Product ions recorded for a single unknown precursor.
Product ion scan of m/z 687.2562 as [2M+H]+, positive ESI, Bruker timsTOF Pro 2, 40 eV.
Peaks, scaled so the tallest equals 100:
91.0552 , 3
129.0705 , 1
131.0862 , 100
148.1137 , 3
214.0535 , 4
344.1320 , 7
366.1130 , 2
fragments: 344.1320 C19H22NO3S+, 214.0535 C9H12NO3S+, 131.0862 C10H11+
formula: C19H21NO3S
groups: amide; sulfone; benzene ring
smiles: Cc1cccc(S(=O)(=O)CC(=O)NC(c2ccccc2)C2CC2)c1
